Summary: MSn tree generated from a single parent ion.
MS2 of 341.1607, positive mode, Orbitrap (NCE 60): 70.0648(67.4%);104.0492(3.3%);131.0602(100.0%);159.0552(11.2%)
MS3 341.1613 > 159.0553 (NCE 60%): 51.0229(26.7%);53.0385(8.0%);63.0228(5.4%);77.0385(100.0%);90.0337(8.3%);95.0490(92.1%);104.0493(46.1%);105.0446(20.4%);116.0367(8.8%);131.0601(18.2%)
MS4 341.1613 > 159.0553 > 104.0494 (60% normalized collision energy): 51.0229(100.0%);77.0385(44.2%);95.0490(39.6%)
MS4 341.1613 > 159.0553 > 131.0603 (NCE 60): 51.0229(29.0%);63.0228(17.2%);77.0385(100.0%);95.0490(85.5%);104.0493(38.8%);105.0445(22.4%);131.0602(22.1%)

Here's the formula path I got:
C18H21N4O3+ -(C9H14N2O2)-> C9H7N2O+ -(C2HNO)-> C7H6N+
C18H21N4O3+ -(C9H14N2O2)-> C9H7N2O+ -(CO)-> C8H7N2+
Adduct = [M+H]+
Formula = C18H20N4O3
Smiles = O=C(NC1CC1)C1CCCN1C(=O)Cn1c(=O)cnc2ccccc21
